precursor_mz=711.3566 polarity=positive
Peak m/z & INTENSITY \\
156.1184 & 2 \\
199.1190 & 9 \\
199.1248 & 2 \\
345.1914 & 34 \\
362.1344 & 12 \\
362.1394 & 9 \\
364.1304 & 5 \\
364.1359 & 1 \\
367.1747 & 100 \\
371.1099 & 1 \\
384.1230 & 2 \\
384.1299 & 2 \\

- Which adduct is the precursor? [2M+Na]+
- Molecular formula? C18H24N4O3
- Ion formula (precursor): C36H48N8NaO6+
- Which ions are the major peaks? 367.1747 C18H24N4NaO3+; 199.1190 C8H15N4O2+
- Title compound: 3-(4-methoxy-2,3-dihydro-1H-inden-1-yl)-1-{2-[3-(propan-2-yl)-1,2,4-oxadiazol-5-yl]ethyl}urea
- Best-matching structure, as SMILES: COc1cccc2c1CCC2NC(=O)NCCc1nc(C(C)C)no1
- Instrument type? Bruker timsTOF Pro 2
- Which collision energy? 20 eV
- CCS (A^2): 260.0
